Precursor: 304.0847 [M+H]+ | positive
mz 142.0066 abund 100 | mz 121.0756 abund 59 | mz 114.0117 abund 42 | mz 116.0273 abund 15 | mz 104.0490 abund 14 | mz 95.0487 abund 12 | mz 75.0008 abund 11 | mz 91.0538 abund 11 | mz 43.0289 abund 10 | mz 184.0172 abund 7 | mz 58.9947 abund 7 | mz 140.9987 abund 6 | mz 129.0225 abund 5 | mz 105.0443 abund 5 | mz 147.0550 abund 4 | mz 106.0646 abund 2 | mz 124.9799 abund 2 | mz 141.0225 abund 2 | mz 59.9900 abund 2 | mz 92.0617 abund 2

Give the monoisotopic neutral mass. 303.0790
MolecularFormula: C13H13N5O2S
Best-matching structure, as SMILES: CC(=O)Nc1nnc(CC(=O)NN=Cc2ccccc2)s1
Which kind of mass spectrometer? Orbitrap ID-X
Which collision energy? NCE 60%
